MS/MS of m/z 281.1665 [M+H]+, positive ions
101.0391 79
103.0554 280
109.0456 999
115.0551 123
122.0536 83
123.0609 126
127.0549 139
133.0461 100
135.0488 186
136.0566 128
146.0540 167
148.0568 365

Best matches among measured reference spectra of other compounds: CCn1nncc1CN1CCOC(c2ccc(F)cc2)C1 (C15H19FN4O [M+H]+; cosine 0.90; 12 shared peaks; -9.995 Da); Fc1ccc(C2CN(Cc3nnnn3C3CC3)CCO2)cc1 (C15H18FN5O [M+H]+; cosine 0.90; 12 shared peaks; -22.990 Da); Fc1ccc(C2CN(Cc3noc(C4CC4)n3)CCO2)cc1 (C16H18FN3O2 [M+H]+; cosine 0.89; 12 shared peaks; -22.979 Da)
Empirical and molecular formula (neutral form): C15H21FN2O2
Resolved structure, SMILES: CC(C(=O)N(C)C)N1CCOC(c2cccc(F)c2)C1
MS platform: Bruker timsTOF Pro 2
Which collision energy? 60 eV
CCS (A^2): 167.0
